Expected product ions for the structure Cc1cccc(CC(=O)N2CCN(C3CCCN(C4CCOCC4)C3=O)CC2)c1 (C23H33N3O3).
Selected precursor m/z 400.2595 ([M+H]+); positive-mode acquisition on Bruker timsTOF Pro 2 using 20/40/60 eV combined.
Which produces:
{400.260, 100},
{154.123, 61},
{268.202, 30},
{105.070, 27},
{271.181, 20},
{139.123, 19},
{110.097, 9},
{176.107, 6},
{202.123, 6},
{156.138, 6},
{84.081, 4},
{70.065, 3},
{225.160, 3},
{71.060, 2}
CCS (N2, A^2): 201.1
